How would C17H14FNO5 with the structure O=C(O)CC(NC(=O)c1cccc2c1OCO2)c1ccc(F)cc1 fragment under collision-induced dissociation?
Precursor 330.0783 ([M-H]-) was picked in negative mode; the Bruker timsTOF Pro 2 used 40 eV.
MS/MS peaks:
# Mass | I(rel) | assignment
91.0178 | 100 | C6H3O-
121.0459 | 81 | C8H6F-
164.0358 | 72 | C8H6NO3-
116.0496 | 7 | C8H6N-
